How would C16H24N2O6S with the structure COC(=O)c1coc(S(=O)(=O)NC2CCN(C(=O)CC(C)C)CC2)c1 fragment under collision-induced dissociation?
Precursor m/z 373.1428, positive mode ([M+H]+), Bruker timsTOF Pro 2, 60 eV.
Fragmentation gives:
MAJOR [30-100%]: 84.081 [C5H10N+]. MODERATE [5-30%]: 68.050 [C4H6N+] 82.065 [C5H8N+]. MINOR [0-5%]: 67.054 [C5H7+].
CCS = 190.1
